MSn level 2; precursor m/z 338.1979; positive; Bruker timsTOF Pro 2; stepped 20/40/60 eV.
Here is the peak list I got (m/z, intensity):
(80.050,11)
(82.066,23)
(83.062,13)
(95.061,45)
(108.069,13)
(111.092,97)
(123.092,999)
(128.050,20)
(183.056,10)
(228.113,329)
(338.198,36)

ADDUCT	[M+H]+
FRAGMENTS	228.113 C13H14N3O+, 123.092 C7H11N2+, 111.092 C6H11N2+, 95.061 C5H7N2+
FORMULA	C19H23N5O
RDBE	11
GROUPS	amide, aniline nitrogen, benzene ring, pyridine, pyrazole
SMILES	CCNC(=O)c1cc(NCc2cn(C)nc2CC)nc2ccccc12
NAME	N-ethyl-2-{[(3-ethyl-1-methyl-1H-pyrazol-4-yl)methyl]amino}quinoline-4-carboxamide
